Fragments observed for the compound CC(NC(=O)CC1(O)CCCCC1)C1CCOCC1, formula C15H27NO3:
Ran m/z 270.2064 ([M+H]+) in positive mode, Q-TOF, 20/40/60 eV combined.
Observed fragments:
67.055,176; 79.054,117; 81.069,75; 85.102,73; 95.085,348; 97.102,144; 98.096,76; 113.097,287; 123.080,87; 130.123,246; 252.197,1000
Collision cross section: 165.8
